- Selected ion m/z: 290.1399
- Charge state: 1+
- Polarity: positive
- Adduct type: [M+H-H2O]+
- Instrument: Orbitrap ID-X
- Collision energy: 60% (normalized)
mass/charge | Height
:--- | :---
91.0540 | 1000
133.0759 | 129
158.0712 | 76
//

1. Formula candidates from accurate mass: C13H22FNO6 (+0.2 ppm), C17H17N5O (-0.4 ppm), C9H21N7O3S (+1.7 ppm), C11H22ClF4N3 (-2.1 ppm), C14H18FN5O2 (-4.1 ppm); 12 CHNOPSFCl formulas within 5 ppm
2. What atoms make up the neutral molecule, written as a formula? C17H17N5O
3. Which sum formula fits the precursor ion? C17H16N5+
4. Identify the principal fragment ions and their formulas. 158.0712 C9H8N3+, 91.0540 C7H7+
5. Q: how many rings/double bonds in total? 12
6. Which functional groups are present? alcohol; benzene ring
7. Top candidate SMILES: Nc1nc(NCc2ccccc2)nc(-c2ccccc2CO)n1
8. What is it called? Ogerin
